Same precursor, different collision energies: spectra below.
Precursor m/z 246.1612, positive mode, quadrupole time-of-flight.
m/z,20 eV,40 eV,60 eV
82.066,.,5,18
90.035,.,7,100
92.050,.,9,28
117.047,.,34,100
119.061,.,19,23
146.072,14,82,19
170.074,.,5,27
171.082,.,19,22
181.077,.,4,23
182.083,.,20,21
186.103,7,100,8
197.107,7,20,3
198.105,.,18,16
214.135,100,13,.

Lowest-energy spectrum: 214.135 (C13H16N3+) on top. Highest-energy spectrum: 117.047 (C7H5N2+) on top.
{"adduct": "[M+H]+", "formula": "C14H19N3O", "smiles": "COC1(C)CCCN(c2nc(C)ccc2C#N)C1"}
